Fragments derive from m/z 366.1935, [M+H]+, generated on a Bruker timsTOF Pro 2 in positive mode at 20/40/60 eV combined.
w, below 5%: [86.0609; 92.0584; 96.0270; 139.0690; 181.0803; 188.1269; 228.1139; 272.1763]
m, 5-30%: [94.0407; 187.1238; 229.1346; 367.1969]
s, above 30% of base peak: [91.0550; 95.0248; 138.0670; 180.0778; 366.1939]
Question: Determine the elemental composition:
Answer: C20H23N5O2
Question: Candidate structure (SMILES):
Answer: Cc1nn(Cc2ccccc2)c(C)c1C1COCCN1C(=O)c1cc[nH]n1
Question: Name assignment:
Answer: 3-(1-benzyl-3,5-dimethyl-1H-pyrazol-4-yl)-4-(1H-pyrazole-3-carbonyl)morpholine
